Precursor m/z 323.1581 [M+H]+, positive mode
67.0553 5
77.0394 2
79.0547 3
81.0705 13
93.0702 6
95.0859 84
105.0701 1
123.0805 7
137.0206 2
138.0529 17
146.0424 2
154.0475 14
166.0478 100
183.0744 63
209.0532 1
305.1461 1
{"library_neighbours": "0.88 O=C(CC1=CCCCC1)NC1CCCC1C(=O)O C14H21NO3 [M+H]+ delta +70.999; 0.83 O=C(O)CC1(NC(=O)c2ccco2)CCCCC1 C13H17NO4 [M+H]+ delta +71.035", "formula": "C14H21F3N2O3", "name": "(3S,4S)-1-[2-(1-hydroxycyclohexyl)acetyl]-4-(trifluoromethyl)pyrrolidine-3-carboxamide", "smiles": "NC(=O)C1CN(C(=O)CC2(O)CCCCC2)CC1C(F)(F)F", "instrument": "Bruker timsTOF Pro 2", "collision_energy": "40 eV", "ccs": "168.8"}
